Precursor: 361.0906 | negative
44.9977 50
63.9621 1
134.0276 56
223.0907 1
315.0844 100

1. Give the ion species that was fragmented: [M+HCOO]-
2. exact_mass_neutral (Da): 316.0915
3. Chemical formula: C13H20N2O3S2
4. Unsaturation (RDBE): 5
5. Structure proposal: Cc1ccc(CC(C)NC(=O)N2CCS(=O)(=O)CC2)s1
6. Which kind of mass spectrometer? Orbitrap ID-X
7. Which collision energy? NCE 15%
